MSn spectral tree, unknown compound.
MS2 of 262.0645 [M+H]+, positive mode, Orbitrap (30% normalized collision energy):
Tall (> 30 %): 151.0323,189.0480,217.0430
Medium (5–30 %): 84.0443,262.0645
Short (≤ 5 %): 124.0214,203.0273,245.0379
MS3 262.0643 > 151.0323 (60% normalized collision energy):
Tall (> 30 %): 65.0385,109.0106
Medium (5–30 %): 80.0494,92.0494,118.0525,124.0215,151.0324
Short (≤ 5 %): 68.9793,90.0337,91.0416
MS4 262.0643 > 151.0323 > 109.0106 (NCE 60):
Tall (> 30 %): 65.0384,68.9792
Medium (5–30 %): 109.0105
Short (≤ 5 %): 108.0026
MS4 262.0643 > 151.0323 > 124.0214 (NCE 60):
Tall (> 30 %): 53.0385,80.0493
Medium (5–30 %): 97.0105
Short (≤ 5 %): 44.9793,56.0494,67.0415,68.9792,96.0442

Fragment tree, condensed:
C12H12N3O2S+ -(C5H5NO2)-> C7H7N2S+ -(CH2N2)-> C6H5S+
C12H12N3O2S+ -(C5H5NO2)-> C7H7N2S+ -(CHN)-> C6H6NS+
Molecular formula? C12H11N3O2S
Inferred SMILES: O=C1CCC(Nc2nc3ccccc3s2)C(=O)N1
